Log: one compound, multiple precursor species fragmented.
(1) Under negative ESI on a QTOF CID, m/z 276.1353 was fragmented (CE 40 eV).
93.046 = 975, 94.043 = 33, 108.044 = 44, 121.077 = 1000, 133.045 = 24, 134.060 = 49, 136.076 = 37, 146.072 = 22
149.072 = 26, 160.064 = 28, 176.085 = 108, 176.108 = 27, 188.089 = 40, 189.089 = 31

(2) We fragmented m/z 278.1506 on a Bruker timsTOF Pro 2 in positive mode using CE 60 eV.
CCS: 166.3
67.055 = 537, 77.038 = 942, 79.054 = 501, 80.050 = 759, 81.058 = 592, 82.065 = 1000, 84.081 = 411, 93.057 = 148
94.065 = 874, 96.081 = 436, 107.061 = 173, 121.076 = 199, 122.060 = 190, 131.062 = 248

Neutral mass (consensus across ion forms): 277.1426 from 276.1353 as [M-H]-; 277.1433 from 278.1506 as [M+H]+
Best-fit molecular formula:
C14H19N3O3
What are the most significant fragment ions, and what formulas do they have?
from the [M+H]+ precursor, 94.065 C6H8N+, 82.065 C5H8N+, 81.058 C5H7N+, 80.050 C5H6N+, 77.038 C6H5+
Please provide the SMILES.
N1(C(=O)c2cncnc2C(C)C)CCC(C(=O)O)CC1
